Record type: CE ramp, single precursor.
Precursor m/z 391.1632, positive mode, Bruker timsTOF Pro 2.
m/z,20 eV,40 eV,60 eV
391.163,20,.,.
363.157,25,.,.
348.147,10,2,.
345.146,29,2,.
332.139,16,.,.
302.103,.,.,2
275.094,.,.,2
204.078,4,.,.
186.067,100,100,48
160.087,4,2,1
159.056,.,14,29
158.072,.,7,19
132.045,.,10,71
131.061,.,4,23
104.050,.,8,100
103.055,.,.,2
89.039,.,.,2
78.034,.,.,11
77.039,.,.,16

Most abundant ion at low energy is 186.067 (C10H8N3O+); at high energy it is 104.050 (C7H6N+).
{"adduct": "[M+H]+", "fragments": "186.067 C10H8N3O+, 158.072 C9H8N3+, 132.045 C8H6NO+, 104.050 C7H6N+, 77.039 C6H5+", "formula": "C19H18N8O2", "smiles": "COc1ccc(NC(=O)c2ccc(-n3cncn3)cc2C)cc1-n1nnnc1C", "name": "N-[4-methoxy-3-(5-methyl-1H-1,2,3,4-tetrazol-1-yl)phenyl]-2-methyl-4-(1H-1,2,4-triazol-1-yl)benzamide"}
